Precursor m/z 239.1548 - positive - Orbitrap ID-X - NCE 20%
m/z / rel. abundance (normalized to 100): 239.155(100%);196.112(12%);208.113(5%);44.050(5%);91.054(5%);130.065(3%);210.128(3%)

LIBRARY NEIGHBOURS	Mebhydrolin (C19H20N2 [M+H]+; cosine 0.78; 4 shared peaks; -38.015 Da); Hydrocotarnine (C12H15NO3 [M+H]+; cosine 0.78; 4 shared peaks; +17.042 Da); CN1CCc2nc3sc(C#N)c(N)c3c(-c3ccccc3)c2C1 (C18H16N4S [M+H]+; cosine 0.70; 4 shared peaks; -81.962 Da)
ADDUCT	[M+H]+
CANDIDATE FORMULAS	C16H18N2 (+2.2 ppm), C6H16F2N8 (+3.9 ppm), C8H22N4O2S (+4.9 ppm); 4 CHNOPSFCl formulas within 5 ppm
FORMULA	C16H18N2
FRAGMENTS	208.113 C15H14N+, 196.112 C14H14N+, 91.054 C7H7+, 44.050 C2H6N+
CLASS	Tetrahydroisoquinolines / 4-phenyltetrahydroisoquinolines
SMILES	CN1Cc2c(N)cccc2C(c2ccccc2)C1
NAME	Nomifensine
